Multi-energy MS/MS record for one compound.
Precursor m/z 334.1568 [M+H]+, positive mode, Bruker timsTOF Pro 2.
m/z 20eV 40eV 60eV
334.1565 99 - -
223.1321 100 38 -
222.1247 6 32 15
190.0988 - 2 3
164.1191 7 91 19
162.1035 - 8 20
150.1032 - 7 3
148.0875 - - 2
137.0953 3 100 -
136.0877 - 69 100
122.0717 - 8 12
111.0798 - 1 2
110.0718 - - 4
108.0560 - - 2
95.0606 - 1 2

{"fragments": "122.0717 C6H8N3+", "formula": "C17H20FN3O3", "smiles": "COC(=O)C1CCc2nnc(C(C)Oc3ccccc3F)n2CC1"}
